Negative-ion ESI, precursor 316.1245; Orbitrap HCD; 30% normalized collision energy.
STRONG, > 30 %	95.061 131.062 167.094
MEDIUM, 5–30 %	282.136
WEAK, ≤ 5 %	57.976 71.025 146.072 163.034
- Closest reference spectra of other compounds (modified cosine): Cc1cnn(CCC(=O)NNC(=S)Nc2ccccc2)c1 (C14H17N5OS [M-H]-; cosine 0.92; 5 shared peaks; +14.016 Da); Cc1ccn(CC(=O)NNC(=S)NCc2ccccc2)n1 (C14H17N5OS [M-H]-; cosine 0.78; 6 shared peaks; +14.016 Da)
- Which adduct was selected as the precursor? [M-H]-
- Formulas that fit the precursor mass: C16H25Cl2NO (+1.4 ppm), C15H19N5OS (+2.3 ppm), C20H16FN3 (-3.3 ppm); 20 CHNOPSFCl formulas within 5 ppm
- Molecular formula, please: C15H19N5OS
- Major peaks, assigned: 167.094 C7H11N4O-; 95.061 C5H7N2-; 57.976 CNS-
- RDB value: 9
- What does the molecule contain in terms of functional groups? amide; aniline nitrogen; benzene ring; pyrazole
- Library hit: 2-[(3,5-dimethyl-1H-pyrazol-1-yl)acetyl]-N-(3-methylphenyl)hydrazinecarbothioamide
- SMILES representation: c1c(C)cccc1NC(=S)NNC(=O)Cn1nc(C)cc1C
